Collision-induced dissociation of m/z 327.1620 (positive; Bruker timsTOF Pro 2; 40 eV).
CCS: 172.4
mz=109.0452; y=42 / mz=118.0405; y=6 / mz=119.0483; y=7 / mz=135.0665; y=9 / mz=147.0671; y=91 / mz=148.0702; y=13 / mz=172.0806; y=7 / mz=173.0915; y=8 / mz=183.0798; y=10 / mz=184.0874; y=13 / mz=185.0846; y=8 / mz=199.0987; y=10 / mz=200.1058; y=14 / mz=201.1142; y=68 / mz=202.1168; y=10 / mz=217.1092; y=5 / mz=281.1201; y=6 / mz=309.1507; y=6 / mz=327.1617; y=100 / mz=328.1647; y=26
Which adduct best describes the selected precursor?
[M+H]+
Formula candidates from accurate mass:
C18H19FN4O (+1.3 ppm), C10H23FN6O3S (+3.3 ppm), C15H25F3O2S (+6.1 ppm); 41 CHNOPSFCl formulas within 10 ppm
What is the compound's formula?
C18H19FN4O
Which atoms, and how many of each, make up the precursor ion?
C18H20FN4O+
SMILES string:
OCC1(Cc2ccc(F)cc2)CCN(c2ncnc3[nH]ccc23)C1
Identify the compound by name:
{3-[(4-fluorophenyl)methyl]-1-{7H-pyrrolo[2,3-d]pyrimidin-4-yl}pyrrolidin-3-yl}methanol
